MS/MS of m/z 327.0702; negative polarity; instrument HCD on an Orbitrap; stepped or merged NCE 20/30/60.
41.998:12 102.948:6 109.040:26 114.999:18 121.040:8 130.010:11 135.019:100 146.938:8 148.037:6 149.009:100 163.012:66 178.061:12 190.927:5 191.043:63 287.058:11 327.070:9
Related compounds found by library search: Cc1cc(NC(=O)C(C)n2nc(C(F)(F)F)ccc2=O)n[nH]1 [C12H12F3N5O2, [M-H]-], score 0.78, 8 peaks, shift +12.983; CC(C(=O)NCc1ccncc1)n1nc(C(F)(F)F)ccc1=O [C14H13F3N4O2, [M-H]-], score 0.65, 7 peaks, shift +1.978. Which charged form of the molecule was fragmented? [M-H]-. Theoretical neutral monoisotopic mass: 328.0783. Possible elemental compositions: C9H10F2N10S (-1.2 ppm), C11H13F5N4S (-1.9 ppm), C13H11F3N4O3 (-2.6 ppm); 44 CHNOPSFCl formulas within 5 ppm. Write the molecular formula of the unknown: C13H11F3N4O3. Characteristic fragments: 41.998 = cyanate. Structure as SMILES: CC(C(=O)Nc1ncccc1O)n1nc(C(F)(F)F)ccc1=O.
